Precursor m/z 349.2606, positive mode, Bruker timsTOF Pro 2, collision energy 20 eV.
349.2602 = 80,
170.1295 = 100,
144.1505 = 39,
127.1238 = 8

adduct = [M+H]+
formula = C19H32N4O2
precursor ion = C19H33N4O2+
fragments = 170.1295 C8H16N3O+, 144.1505 C7H18N3+, 127.1238 C7H15N2+
smiles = N(Cc1cccc(COC(C)C)c1)C(=O)NCC1CN(C)CCN1C
